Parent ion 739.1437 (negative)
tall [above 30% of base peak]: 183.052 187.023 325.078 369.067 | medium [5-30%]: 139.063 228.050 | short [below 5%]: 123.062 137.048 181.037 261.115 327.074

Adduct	[2M-H]-
Neutral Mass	370.0747
Formula	C14H15FN4O5S
Fragments	325.078 C13H14FN4O3S-; 183.052 C6H7N4O3-; 139.063 C5H7N4O-
Groups	carboxylic acid, sulfonamide, benzene ring, aryl fluoride
Smiles	c1(F)cc(CS(=O)(=O)N2Cc3n[nH]c(=O)n3CC2C(=O)O)ccc1C
Instrument	Bruker timsTOF Pro 2
Collision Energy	40 eV
Ccs	247.6
